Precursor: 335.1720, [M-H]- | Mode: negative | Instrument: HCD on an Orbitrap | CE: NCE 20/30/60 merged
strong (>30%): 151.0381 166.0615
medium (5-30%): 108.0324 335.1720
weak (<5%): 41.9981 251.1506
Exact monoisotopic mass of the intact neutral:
336.1798
Interpreted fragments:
166.0615 C7H8N3O2-, 151.0381 C6H5N3O2-, 108.0324 C5H4N2O-
Annotation, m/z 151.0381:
C6H5N3O2-
Are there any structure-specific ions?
41.9981 = cyanate
Composition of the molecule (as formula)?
C16H24N4O4
Predicted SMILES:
COc1ncc(NC(=O)NC2CC(C)(C)OC2(C)C)cc1C(N)=O
